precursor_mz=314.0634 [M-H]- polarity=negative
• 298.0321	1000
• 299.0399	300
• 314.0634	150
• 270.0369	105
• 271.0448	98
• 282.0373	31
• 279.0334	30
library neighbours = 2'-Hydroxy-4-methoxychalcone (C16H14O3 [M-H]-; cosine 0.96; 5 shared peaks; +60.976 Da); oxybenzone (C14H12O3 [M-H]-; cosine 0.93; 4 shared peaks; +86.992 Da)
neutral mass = 315.0707
formula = C17H11F2NO3
smiles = COc1ccc(C(=O)c2c[nH]c3cc(F)c(F)cc3c2=O)cc1
instrument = Orbitrap ID-X
collision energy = 45% (normalized)
